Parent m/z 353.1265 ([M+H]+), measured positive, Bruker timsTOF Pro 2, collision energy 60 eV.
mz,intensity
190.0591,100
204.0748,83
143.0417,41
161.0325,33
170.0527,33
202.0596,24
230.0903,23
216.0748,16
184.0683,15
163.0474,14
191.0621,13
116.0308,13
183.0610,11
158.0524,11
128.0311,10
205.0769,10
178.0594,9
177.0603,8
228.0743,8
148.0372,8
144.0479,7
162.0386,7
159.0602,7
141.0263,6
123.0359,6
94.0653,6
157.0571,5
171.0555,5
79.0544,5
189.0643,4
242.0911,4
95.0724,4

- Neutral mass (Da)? 352.1181
- Identify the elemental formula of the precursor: C13H20F3N4O2S+
- Determine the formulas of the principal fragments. 230.0903 C10H11F3N3+, 216.0748 C9H9F3N3+, 204.0748 C8H9F3N3+, 202.0596 C8H7F3N3+, 190.0591 C7H7F3N3+, 170.0527 C7H6F2N3+, 161.0325 C6H4F3N2+, 143.0417 C6H5F2N2+
- Propose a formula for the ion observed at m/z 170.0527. C7H6F2N3+
- If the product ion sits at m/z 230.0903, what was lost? C3H9NO2S
- Neutral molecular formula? C13H19F3N4O2S
- RDBE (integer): 5
- Which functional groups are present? aniline nitrogen; sulfonamide; piperidine; pyrimidine; trifluoromethyl
- Propose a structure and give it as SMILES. Cc1cc(C(F)(F)F)nc(N2CCC(CNS(C)(=O)=O)CC2)n1
